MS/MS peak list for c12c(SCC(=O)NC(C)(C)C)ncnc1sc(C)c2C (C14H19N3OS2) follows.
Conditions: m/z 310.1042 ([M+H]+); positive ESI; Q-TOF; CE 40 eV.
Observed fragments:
(163.0330,52), (165.0339,4), (168.9913,6), (209.0208,100), (211.0167,10), (237.0155,27), (239.0114,3)
CCS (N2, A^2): 174.1
